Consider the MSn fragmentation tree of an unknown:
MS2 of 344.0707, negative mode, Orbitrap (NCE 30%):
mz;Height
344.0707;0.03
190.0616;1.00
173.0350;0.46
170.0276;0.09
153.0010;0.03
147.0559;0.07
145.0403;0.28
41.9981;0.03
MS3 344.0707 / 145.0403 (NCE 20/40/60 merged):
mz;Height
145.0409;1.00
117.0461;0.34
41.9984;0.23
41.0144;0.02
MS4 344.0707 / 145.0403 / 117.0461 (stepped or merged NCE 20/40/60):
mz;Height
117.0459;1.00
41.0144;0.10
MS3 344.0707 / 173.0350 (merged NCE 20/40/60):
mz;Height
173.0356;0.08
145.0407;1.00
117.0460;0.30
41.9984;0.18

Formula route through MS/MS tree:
C16H14N3O4S-, minus C8H9NO3S gives C8H5N2O-, minus CO gives C7H5N2-
C16H14N3O4S-, minus C7H9NO2S gives C9H5N2O2-
Q: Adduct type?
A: [M-H]-
Q: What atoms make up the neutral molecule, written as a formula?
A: C16H15N3O4S
Q: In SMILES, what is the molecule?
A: O=C(O)CC(NC(=O)Cn1c(=O)[nH]c2ccccc21)c1cccs1
